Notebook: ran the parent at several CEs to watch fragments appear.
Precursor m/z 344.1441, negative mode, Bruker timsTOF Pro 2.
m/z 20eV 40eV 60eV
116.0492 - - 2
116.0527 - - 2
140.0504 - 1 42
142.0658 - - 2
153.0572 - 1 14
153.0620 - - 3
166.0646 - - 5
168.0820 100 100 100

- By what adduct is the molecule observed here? [M-H]-
- Main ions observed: 168.0820 C12H10N-; 140.0504 C10H6N-
- Deduce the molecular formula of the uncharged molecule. C18H23N3O2S
- Proposed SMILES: O=S(=O)(N1CC=C(c2c[nH]c3ccccc23)CC1)N1CCCCC1
